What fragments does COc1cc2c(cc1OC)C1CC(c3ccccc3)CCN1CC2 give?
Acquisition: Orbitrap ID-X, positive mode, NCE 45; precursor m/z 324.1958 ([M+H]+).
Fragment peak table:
68.0493 [4](C4H6N+) 117.0697 [27](C9H9+) 150.0674 [18](C9H10O2+) 165.0909 [100](C10H13O2+) 177.0910 [6](C11H13O2+) 191.1065 [9](C12H15O2+) 220.1332 [11](C13H18NO2+) 324.1955 [46](C21H26NO2+)
